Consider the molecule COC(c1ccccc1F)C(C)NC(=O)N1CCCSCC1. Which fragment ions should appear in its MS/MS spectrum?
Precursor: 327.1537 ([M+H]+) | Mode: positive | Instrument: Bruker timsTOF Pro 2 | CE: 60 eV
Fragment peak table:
major (above 30% of base peak): [118.069, 73.012, 88.022, 90.038, 101.043, 75.027]
moderate (5-30%): [115.055, 109.046]
